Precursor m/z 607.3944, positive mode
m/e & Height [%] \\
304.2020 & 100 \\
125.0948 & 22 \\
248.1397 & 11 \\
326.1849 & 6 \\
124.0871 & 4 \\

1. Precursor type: [2M+H]+
2. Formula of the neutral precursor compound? C17H25N3O2
3. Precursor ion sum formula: C34H51N6O4+
4. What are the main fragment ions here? 304.2020 C17H26N3O2+, 248.1397 C13H18N3O2+, 124.0871 C6H10N3+
5. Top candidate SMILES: CCn1c(C)nnc1COc1ccc(OC)cc1C(C)(C)C
6. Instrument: Bruker timsTOF Pro 2
7. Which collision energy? 20/40/60 eV combined
8. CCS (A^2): 251.7
